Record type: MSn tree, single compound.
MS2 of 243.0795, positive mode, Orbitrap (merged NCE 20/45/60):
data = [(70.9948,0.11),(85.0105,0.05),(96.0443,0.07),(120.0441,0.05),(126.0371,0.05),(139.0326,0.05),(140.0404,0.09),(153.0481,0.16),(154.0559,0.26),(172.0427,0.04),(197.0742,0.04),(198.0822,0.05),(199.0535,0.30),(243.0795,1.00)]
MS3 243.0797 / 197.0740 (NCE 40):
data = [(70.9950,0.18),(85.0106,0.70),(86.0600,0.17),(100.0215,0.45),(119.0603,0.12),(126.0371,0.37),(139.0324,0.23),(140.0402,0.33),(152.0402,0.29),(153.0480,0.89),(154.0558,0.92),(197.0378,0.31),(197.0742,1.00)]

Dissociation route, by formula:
C10H15N2O3S+, minus CH2O2 gives C9H13N2OS+
Q: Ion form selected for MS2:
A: [M+H]+
Q: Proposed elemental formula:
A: C10H14N2O3S
Q: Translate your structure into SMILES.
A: Cc1nc(N2CCOCC2)sc1CC(=O)O
